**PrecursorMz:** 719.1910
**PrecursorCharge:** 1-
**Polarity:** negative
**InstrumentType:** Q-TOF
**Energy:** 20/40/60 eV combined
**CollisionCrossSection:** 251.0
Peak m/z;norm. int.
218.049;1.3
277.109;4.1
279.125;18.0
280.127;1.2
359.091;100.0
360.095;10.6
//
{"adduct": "[2M-H]-", "neutral_mass": "360.0989", "formula": "C17H17ClN4O3", "precursor_ion": "C34H33Cl2N8O6-", "fragments": "279.125 C16H15N4O-", "name": "(2R)-1-[1-(2-chlorophenyl)-5-cyclopropyl-1H-1,2,4-triazole-3-carbonyl]pyrrolidine-2-carboxylic acid", "smiles": "O=C(O)C1CCCN1C(=O)c1nc(C2CC2)n(-c2ccccc2Cl)n1"}
